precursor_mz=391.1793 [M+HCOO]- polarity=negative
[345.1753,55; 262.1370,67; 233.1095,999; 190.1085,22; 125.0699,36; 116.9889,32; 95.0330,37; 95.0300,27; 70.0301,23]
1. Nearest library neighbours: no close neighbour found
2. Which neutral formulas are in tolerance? C18H23FN4O2 (+1.7 ppm), C18H31FOS2 (+3.1 ppm), C10H28ClFN8S (-5.6 ppm); 45 CHNOPSFCl formulas within 10 ppm
3. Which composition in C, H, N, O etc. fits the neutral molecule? C18H23FN4O2
4. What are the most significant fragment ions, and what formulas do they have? 345.1753 C18H22FN4O2-, 262.1370 C14H17FN3O-, 233.1095 C13H14FN2O-
5. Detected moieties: tertiary amine, urea, benzene ring, piperidine, aryl fluoride
6. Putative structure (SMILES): Cc1cc(CNC(=O)NC2CCN(Cc3ccc(F)cc3)CC2)on1
7. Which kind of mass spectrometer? Bruker timsTOF Pro 2
8. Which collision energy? 40 eV
9. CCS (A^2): 201.7
